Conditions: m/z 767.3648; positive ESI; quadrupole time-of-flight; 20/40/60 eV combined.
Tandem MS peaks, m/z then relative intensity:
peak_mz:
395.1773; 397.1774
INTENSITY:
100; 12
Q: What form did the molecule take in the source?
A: [2M+Na]+
Q: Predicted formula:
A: C21H28N2O2S
